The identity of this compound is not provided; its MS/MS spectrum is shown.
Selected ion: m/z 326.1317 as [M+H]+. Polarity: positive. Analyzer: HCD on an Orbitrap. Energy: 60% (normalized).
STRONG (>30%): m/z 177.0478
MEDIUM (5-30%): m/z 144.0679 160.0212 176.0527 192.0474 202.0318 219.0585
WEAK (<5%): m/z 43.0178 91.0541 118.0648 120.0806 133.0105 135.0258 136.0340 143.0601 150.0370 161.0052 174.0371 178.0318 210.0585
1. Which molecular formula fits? C18H19N3OS
2. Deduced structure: c1cc(C)ccc1NCc1nc2sc3c(c2c(=O)[nH]1)CCCC3
